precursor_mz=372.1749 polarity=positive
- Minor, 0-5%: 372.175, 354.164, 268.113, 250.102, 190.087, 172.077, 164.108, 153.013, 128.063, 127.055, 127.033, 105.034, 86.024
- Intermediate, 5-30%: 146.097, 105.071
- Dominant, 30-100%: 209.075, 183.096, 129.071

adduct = [M+H]+
formula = C20H25N3O2S
smiles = CC1(C)CCc2nc(NC(=O)N3CC(O)CC3c3ccccc3)sc2C1
instrument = Bruker timsTOF Pro 2
collision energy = 40 eV
ccs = 192.7
